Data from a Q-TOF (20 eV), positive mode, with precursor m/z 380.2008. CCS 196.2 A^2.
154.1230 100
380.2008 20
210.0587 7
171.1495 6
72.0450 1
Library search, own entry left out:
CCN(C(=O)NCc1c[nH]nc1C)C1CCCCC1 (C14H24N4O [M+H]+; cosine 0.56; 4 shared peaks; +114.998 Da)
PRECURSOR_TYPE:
[M+H]+
Which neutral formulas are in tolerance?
C19H26F5NO (+0.2 ppm), C19H29N3O3S (+1.5 ppm), C18H32Cl2FN3 (-5.8 ppm), C17H28F3N3OS (+7.9 ppm), C18H28F3NO4 (-9.3 ppm); 55 CHNOPSFCl formulas within 10 ppm
What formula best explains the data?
C19H29N3O3S
What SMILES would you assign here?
CN(C)C(=O)C1CCCC(NC2CCCc3ccc(S(N)(=O)=O)cc32)C1
